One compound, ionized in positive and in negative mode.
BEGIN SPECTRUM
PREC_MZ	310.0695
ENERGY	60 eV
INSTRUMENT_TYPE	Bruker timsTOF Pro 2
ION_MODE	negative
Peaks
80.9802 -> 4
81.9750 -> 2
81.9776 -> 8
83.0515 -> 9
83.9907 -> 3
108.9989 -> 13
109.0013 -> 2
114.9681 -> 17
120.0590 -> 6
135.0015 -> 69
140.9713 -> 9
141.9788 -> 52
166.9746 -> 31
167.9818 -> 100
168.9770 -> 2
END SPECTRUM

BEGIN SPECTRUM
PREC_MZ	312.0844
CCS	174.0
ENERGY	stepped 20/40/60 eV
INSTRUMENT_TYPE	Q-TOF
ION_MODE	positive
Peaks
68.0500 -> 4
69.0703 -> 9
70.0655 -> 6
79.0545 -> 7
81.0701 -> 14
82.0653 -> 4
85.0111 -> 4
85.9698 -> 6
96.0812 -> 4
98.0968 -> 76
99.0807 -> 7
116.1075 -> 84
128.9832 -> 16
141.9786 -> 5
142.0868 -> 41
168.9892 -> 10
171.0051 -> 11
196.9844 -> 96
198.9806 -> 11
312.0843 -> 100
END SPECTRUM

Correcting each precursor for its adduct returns 311.0768 from 310.0695 as [M-H]-; 311.0771 from 312.0844 as [M+H]+.
{"formula": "C13H17N3O2S2", "fragments": "from the [M+H]+ precursor, 196.9844 C7H5N2OS2+; 142.0868 C7H12NO2+; 116.1075 C6H14NO+; 98.0968 C6H12N+; 81.0701 C6H9+", "smiles": "Cc1cc2sc(NC(=O)N3CCC(C(C)O)C3)nc2s1"}
